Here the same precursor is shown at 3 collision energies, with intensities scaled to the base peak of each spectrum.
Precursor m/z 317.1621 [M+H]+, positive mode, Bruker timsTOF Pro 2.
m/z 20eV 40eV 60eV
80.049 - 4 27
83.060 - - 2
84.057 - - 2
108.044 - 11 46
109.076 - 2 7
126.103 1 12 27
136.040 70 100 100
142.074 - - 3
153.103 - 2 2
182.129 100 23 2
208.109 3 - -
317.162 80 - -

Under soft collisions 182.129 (C9H16N3O+) leads; under hard collisions 136.040 (C7H6NO2+) leads.
FRAGMENTS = 182.129 C9H16N3O+, 136.040 C7H6NO2+, 126.103 C6H12N3+, 108.044 C6H6NO+, 80.049 C5H6N+
FORMULA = C16H20N4O3
SMILES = CCc1nc(C2CCCN(C(=O)c3ccc(C)[nH]c3=O)C2)no1
